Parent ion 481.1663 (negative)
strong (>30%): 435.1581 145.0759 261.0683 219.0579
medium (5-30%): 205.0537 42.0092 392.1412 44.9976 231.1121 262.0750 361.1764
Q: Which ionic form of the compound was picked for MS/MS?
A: [M+HCOO]-
Q: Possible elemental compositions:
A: C22H24N6O2S (-0.1 ppm), C17H24F4N6OS (+2.9 ppm), C23H26F2O6 (-3.8 ppm), C23H25N4O3P (+3.8 ppm); 109 CHNOPSFCl formulas within 5 ppm
Q: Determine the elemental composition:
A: C22H24N6O2S
Q: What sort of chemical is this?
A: Organoheterocyclic compounds > Azoles > Tetrazoles
Q: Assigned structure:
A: CCc1ccccc1-n1nnnc1SCC(=O)NCCc1c[nH]c2cc(OC)ccc12
Q: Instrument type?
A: Orbitrap ID-X
Q: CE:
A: NCE 15
